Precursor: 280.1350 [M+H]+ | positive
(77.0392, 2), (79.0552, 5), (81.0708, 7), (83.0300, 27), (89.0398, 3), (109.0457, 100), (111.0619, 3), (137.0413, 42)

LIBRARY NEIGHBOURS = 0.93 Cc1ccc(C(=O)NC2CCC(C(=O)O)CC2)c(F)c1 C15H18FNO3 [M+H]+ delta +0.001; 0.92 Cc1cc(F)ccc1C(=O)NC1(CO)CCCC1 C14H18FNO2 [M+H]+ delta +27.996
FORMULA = C15H18FNO3
FRAGMENTS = 137.0413 C8H6FO+, 109.0457 C7H6F+, 81.0708 C6H9+
RDBE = 7
SMILES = Cc1ccc(F)c(C(=O)NC2CCC(C(=O)O)CC2)c1
NAME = 4-(2-fluoro-5-methylbenzamido)cyclohexane-1-carboxylic acid
INSTRUMENT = Bruker timsTOF Pro 2
COLLISION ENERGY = 60 eV
CCS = 162.5
